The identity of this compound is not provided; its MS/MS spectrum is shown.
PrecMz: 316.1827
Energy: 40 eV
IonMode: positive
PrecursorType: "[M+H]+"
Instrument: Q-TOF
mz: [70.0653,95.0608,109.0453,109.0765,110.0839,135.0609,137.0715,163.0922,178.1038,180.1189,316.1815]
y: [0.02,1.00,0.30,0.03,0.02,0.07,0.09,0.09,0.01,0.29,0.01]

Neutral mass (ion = [M+H]+): 316.1827 - 1.0073 = 315.1754 Da.
Tolerance 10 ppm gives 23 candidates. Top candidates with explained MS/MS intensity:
C15H23F2N3O2 -1.3 ppm, 100%
C18H22FN3O +2.3 ppm, 100%
C11H19F2N9 +7.2 ppm, 95%
C13H25N5O2S +8.0 ppm, 75%
C15H26FN3OS -8.4 ppm, 100%
Fragment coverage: C18H22FN3O equals C15H23F2N3O2. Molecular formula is C18H22FN3O (+2.3 ppm, RDBE 9).
Taking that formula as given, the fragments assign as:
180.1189 C11H15FN+, loss of C7H8N2O
163.0922 C11H12F+, loss of C7H11N3O
137.0715 C7H9N2O+, loss of C11H14FN
135.0609 C9H8F+, loss of C9H15N3O
109.0453 C7H6F+, loss of C11H17N3O; fluorobenzyl
95.0608 C5H7N2+, loss of C13H16FNO
Product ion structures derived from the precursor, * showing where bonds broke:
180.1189 *N1CCCC1Cc1ccc(F)cc1
163.0922 *CCCC(*)Cc1ccc(F)cc1
137.0715 *C(=O)CCc1cnn(C)c1
135.0609 *CC(*)Cc1ccc(F)cc1
Verdict: 1-{2-[(4-fluorophenyl)methyl]pyrrolidin-1-yl}-3-(1-methyl-1H-pyrazol-4-yl)propan-1-one, formula C18H22FN3O, SMILES Cn1cc(CCC(=O)N2CCCC2Cc2ccc(F)cc2)cn1.
